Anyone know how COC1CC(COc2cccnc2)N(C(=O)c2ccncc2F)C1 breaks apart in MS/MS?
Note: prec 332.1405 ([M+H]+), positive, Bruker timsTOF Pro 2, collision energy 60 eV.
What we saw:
strong (>30%): 96.0249 [C5H3FN+] 124.0199 [C6H3FNO+]
medium (5-30%): 76.0187 [C5H2N+] 110.0407 117.0452 [C7H5N2+] 137.0517 [C7H6FN2+]
weak (<5%): 69.0141 83.0295 237.1043 [C12H14FN2O2+]
